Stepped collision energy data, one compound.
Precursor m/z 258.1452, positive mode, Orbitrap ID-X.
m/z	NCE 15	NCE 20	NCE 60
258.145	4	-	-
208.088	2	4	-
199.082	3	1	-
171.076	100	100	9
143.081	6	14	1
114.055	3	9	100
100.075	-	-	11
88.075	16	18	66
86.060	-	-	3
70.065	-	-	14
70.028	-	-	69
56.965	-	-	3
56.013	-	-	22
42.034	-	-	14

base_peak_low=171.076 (C7H11N2O3+); base_peak_high=114.055 (C5H8NO2+)
adduct	[M+H]+
fragments	171.076 C7H11N2O3+; 143.081 C6H11N2O2+; 114.055 C5H8NO2+; 100.075 C5H10NO+; 88.075 C4H10NO+; 70.065 C4H8N+; 70.028 C3H4NO+; 56.013 C2H2NO+
formula	C11H19N3O4
name	N-[2-(morpholin-4-yl)-2-oxoethyl]morpholine-4-carboxamide
smiles	O=C(CNC(=O)N1CCOCC1)N1CCOCC1
